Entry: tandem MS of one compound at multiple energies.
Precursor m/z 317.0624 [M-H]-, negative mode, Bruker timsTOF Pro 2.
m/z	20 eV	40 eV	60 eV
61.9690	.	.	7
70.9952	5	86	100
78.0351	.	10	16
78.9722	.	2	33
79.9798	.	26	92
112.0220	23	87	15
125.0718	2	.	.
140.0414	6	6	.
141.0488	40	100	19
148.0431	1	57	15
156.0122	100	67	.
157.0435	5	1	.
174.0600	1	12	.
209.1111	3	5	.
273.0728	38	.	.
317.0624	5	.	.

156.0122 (C6H6NO2S-) rules the low-energy spectrum, and 70.9952 (C3H3S-) rules the high-energy one.
Q: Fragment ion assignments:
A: 273.0728 C11H17N2O2S2-, 174.0600 C7H12NO2S-, 156.0122 C6H6NO2S-, 148.0431 C5H10NO2S-, 141.0488 C6H9N2S-, 112.0220 C5H6NS-, 79.9798 H2NO2S-, 78.9722 HNO2S-
Q: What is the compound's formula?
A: C12H18N2O4S2
Q: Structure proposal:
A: Cc1sc(CCNS(=O)(=O)CCC2CC2)nc1C(=O)O
